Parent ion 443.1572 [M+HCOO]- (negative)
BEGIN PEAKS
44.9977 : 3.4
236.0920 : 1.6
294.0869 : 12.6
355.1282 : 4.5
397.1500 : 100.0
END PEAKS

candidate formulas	C20H22N4O5 (-0.1 ppm), C12H24ClFN8O4 (-0.8 ppm), C11H24F2N10S2 (-1.2 ppm), C13H22N10O3S (-1.8 ppm), C16H26F3N2O4P (+1.9 ppm); 59 CHNOPSFCl formulas within 5 ppm
formula	C20H22N4O5
fragments	397.1500 C20H21N4O5-; 44.9977 CHO2-
neutral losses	CH2O2 (formic acid from the adduct) to 397.1500
class	Depsides and depsidones
smiles	CN(C)C(=O)COC(=O)Cc1ccc(OC(=O)c2ccc(N=C(N)N)cc2)cc1
name	Camostat Mesilate
instrument	Orbitrap ID-X
collision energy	NCE 15%
